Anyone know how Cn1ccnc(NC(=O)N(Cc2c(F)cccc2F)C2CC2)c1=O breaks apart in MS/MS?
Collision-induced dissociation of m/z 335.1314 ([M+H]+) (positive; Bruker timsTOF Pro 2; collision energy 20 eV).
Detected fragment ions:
- [127.0359, 100] [C7H5F2+]
- [152.0461, 69] [C6H6N3O2+]
- [184.0939, 91] [C10H12F2N+]
- [210.0732, 8] [C11H10F2NO+]
- [335.1327, 37] [C16H17F2N4O2+]
